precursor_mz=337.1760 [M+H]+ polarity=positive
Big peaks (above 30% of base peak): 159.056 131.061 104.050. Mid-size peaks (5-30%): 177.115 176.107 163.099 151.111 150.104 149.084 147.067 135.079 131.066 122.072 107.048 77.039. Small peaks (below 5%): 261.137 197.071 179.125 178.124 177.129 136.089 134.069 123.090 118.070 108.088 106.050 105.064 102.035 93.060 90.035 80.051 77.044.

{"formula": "C18H20N6O", "fragments": "159.056 C9H7N2O+; 131.061 C8H7N2+; 104.050 C7H6N+", "smiles": "CCNc1cc2c(nn1)CCN(C(=O)c1cc(C)cc3c[nH]nc13)C2", "instrument": "Bruker timsTOF Pro 2", "collision_energy": "60 eV", "ccs": "187.3"}
